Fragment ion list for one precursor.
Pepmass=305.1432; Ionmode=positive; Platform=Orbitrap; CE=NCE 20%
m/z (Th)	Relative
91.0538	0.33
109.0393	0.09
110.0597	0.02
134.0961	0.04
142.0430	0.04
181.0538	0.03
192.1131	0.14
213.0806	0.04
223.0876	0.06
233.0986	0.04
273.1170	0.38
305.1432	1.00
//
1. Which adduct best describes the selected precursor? [M+H]+
2. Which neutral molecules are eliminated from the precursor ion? CH4O (methanol) to 273.1170, C7H8 (toluene) to 213.0806
3. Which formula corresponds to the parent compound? C15H20N4OS
4. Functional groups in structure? methoxy, tertiary amine, aniline nitrogen, benzene ring, piperazine
5. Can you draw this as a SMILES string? COCc1nsc(N2CCN(Cc3ccccc3)CC2)n1
